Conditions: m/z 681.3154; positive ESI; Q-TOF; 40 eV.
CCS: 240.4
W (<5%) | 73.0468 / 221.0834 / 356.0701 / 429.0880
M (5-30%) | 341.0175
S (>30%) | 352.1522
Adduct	[2M+Na]+
Formula	C19H23NO4
Precursor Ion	C38H46N2NaO8+
Rdbe	9
Groups	amide, methoxy, benzene ring, morpholine, furan
Smiles	COc1ccc(CCC(=O)N2CCOCC2c2ccc(C)o2)cc1
Name	3-(4-methoxyphenyl)-1-[3-(5-methylfuran-2-yl)morpholin-4-yl]propan-1-one
